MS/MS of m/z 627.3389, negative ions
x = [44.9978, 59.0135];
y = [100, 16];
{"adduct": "[M+HCOO]-", "formula": "C31H50O10", "fragments": "59.0135 C2H3O2-; 44.9978 CHO2-", "class": "Lipids and lipid-like molecules > Prenol lipids > Terpene glycosides", "smiles": "C=CC1(C)C=C2CCC3C(C)(C)C(OC4OC(CO)C(O)C4O)CCC3(C)C2CC1OC1OC(C)C(O)C(O)C1O", "instrument": "Orbitrap ID-X", "collision_energy": "NCE 60"}
